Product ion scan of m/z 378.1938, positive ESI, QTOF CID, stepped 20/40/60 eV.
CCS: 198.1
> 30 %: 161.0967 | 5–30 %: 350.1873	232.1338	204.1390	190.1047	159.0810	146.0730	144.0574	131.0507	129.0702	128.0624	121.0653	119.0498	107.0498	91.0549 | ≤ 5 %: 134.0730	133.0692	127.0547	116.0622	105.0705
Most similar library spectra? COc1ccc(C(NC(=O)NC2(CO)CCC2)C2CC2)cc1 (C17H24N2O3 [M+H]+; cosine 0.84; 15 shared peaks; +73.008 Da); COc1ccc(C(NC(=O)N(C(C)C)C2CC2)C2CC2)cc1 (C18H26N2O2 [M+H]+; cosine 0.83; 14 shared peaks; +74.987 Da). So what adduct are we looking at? [M+H]+. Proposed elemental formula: C21H23N5O2. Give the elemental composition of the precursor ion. C21H24N5O2+. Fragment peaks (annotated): 232.1338 C14H18NO2+, 161.0967 C11H13O+, 159.0810 C11H11O+, 144.0574 C8H6N3+, 131.0507 C9H7O+, 129.0702 C10H9+, 121.0653 C8H9O+, 91.0549 C7H7+. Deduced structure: COc1cccc(C2CC(N(C)C(=O)Cn3nnc(-c4ccccc4)n3)C2)c1. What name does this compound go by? N-methyl-2-(5-phenyl-2H-1,2,3,4-tetrazol-2-yl)-N-[(1r,3r)-3-(3-methoxyphenyl)cyclobutyl]acetamide.
